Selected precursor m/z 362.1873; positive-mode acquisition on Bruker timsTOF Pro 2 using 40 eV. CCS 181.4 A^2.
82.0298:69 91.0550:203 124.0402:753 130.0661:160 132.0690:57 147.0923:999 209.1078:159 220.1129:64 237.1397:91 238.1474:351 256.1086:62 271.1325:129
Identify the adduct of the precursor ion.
[M+H]+
Composition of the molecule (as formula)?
C22H23N3O2
Motif-indicating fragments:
91.0550 = benzyl/tropylium
Structure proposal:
Cc1oc(C)nc1C(=O)N1CCCN(Cc2ccccc2)c2ccccc21
